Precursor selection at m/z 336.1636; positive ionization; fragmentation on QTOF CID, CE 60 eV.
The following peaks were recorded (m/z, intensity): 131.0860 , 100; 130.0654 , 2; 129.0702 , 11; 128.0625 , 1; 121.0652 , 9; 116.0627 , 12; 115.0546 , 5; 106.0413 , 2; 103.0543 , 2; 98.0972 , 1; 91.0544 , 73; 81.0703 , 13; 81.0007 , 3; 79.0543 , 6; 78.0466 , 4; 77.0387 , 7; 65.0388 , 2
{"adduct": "[M+H]+", "formula": "C18H25NO3S", "groups": "amide, benzene ring", "smiles": "CS(=O)(=O)C1CCCC(NC(=O)C2CCCc3ccccc32)C1"}
